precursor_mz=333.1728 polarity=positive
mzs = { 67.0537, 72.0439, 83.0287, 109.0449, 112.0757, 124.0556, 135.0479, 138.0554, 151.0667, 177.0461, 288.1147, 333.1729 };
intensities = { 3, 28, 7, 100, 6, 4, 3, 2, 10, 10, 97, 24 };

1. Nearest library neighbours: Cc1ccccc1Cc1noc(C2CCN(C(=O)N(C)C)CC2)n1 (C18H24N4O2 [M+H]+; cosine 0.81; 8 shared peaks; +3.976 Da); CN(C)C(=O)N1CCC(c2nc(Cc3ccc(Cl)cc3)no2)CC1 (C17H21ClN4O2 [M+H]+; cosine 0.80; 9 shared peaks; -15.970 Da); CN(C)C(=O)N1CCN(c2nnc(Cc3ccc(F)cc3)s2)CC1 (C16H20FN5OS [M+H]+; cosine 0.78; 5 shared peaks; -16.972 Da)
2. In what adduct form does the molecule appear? [M+H]+
3. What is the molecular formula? C17H21FN4O2
4. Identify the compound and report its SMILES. CN(C)C(=O)N1CCC(c2nc(Cc3ccc(F)cc3)no2)CC1
5. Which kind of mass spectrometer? Bruker timsTOF Pro 2
6. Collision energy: stepped 20/40/60 eV
7. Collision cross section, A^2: 172.2
